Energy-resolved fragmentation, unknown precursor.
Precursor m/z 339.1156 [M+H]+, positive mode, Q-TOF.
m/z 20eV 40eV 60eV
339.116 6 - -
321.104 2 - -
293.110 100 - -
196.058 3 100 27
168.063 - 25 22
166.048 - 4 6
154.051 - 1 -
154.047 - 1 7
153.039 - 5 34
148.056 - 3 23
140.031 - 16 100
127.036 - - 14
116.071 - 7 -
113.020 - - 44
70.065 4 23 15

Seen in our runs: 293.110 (C15H15F2N2O2+) tops the low-energy scan, 140.031 (C7H4F2N+) tops the high-energy scan.
1. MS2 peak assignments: 293.110 C15H15F2N2O2+; 196.058 C10H8F2NO+; 168.063 C9H8F2N+; 153.039 C8H5F2N+; 148.056 C9H7FN+; 140.031 C7H4F2N+; 127.036 C7H5F2+; 113.020 C6H3F2+
2. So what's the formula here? C16H16F2N2O4
3. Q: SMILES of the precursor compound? O=C(O)C1CCCN1C(=O)C1CCN(c2ccc(F)c(F)c2)C1=O
